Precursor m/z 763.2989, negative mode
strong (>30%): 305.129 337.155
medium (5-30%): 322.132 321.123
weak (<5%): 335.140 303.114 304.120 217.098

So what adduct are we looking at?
[2M-H]-
Empirical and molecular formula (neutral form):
C21H22N2O5
Compound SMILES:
COc1ccc(C(=O)N2CCCC2)cc1NC(=O)c1cccc(CC(=O)O)c1
So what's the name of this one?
2-(3-{[2-methoxy-5-(pyrrolidine-1-carbonyl)phenyl]carbamoyl}phenyl)acetic acid
Which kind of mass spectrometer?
Bruker timsTOF Pro 2
Energy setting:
60 eV
CCS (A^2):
262.1
